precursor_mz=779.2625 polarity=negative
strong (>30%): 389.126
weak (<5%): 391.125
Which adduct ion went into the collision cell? [2M-H]-. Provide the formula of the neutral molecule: C20H23ClN2O4. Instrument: Bruker timsTOF Pro 2. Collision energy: 20 eV. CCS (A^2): 269.6.
